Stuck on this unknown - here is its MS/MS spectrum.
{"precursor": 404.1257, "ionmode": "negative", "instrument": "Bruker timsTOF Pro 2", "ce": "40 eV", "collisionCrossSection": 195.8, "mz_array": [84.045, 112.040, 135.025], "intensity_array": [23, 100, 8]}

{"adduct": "[M+HCOO]-", "fragments": "135.025 C8H4FO-; 112.040 C5H6NO2-; 84.045 C4H6NO-", "formula": "C18H18FN3O4", "groups": "amide, lactam, benzene ring, furan, aryl fluoride", "smiles": "CNC(=O)C1CC(=O)N(C2CN(C(=O)c3cc4cccc(F)c4o3)C2)C1"}
